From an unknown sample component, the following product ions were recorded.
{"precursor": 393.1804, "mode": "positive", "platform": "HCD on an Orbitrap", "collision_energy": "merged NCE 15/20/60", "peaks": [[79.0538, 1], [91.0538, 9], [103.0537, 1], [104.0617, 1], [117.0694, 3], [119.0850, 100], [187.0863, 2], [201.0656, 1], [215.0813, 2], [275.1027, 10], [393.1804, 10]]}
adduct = [M+H]+
formula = C23H24N2O4
smiles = CCOC(=O)c1nn(-c2ccccc2C)c(=O)cc1OCc1cc(C)ccc1C
